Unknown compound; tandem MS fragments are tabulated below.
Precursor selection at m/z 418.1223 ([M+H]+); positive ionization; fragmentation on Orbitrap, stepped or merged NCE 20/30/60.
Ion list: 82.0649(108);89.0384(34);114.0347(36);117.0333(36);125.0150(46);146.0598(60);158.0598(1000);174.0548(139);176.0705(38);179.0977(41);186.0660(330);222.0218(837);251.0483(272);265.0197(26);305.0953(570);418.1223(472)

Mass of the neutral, [M+H]+ basis: 418.1223 - 1.0073 = 417.1150 Da
Mass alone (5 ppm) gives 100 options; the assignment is C20H20FN3O4S, error -2.0 ppm, RDBE 12.
Candidate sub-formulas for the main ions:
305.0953 C15H17N2O3S+, loss of C5H4FNO
251.0483 C11H11N2O3S+, loss of C9H10FNO
222.0218 C10H8NO3S+, loss of C10H13FN2O
179.0977 C10H12FN2+, loss of C10H9NO4S
158.0598 C10H8NO+, loss of C10H13FN2O3S
146.0598 C9H8NO+, loss of C11H13FN2O3S
82.0649 C5H8N+, loss of C15H13FN2O4S
These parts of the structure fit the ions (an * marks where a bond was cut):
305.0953 *CC1CCN(S(=O)(=O)c2ccc(-c3coc(C)n3)cc2)C1
222.0218 *S(=O)(=O)c1ccc(-c2coc(C)n2)cc1
158.0598 *c1ccc(-c2coc(C)n2)cc1
146.0598 *c1ccc(-c2coc(*)n2)cc1
Confirmed: Cc1nc(-c2ccc(S(=O)(=O)N3CCC(COc4ccc(F)cn4)C3)cc2)co1 (C20H20FN3O4S).
